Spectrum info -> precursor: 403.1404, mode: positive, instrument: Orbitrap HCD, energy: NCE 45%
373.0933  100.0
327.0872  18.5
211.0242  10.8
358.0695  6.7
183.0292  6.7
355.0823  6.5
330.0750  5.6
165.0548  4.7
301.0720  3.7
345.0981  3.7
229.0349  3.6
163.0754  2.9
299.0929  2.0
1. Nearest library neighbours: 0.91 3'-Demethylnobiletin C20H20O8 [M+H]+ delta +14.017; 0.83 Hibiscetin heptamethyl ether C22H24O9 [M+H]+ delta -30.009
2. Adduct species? [M+H]+
3. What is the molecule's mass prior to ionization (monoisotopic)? 402.1315
4. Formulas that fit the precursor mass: C11H21ClF2N8O4 (-2.8 ppm), C21H23ClN2O4 (-3.8 ppm), C21H22O8 (+4.1 ppm); 84 CHNOPSFCl formulas within 5 ppm
5. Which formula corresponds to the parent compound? C21H22O8
6. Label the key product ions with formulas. 373.0933 C19H17O8+, 355.0823 C19H15O7+, 327.0872 C18H15O6+
7. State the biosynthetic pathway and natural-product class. Shikimates and Phenylpropanoids > Flavonoids
8. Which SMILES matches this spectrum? COc1ccc(-c2cc(=O)c3c(OC)c(OC)c(OC)c(OC)c3o2)cc1OC
9. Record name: Nobiletin
10. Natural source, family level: Rutaceae
